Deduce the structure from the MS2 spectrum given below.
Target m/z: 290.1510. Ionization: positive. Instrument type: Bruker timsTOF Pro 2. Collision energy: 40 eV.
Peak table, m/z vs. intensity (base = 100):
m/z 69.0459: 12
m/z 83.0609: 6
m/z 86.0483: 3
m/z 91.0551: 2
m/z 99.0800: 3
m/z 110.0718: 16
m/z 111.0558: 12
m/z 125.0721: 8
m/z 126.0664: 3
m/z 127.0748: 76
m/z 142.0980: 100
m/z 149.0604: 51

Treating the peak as [M+H]+ leaves a neutral of 290.1510 - 1.0073 = 289.1437 Da.
For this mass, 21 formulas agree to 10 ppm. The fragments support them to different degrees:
C12H20FN3O4 -0.2 ppm, 100%
C8H19N9OS +1.4 ppm, 100%
C15H19N3O3 +3.7 ppm, 100%
Equal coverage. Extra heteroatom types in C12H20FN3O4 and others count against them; C15H19N3O3 stands (+3.7 ppm, RDBE 8).
Fragment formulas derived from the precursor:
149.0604 C9H9O2+, loss of C6H11N3O
142.0980 C6H12N3O+, loss of C9H8O2
125.0721 C6H9N2O+, loss of C9H11NO2
111.0558 C5H7N2O+, loss of C10H13NO2
110.0718 C5H8N3+, loss of C10H12O3
83.0609 C4H7N2+, loss of C11H13NO3
For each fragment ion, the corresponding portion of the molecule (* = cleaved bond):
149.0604 *C(=O)c1ccc(CC)cc1O
142.0980 *Nc1c(C)nn(C)c1OC
125.0721 *c1c(C)nn(C)c1OC
110.0718 *Nc1c(C)nn(C)c1*
The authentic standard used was 4-ethyl-2-hydroxy-N-(5-methoxy-1,3-dimethyl-1H-pyrazol-4-yl)benzamide, C15H19N3O3, SMILES CCc1ccc(C(=O)Nc2c(C)nn(C)c2OC)c(O)c1.
